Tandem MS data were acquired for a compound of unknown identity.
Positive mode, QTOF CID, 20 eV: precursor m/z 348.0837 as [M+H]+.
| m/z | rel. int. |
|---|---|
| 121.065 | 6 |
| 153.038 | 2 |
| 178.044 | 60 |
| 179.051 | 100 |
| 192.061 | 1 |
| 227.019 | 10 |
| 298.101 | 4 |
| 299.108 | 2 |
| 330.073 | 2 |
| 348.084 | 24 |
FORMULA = C16H17N3O2S2
GROUPS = methoxy; benzene ring; pyrazole; thiazole
SMILES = COc1cccc(CS(=O)Cc2csc(-c3cnn(C)c3)n2)c1
NAME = 4-{[(3-methoxyphenyl)methanesulfinyl]methyl}-2-(1-methyl-1H-pyrazol-4-yl)-1,3-thiazole
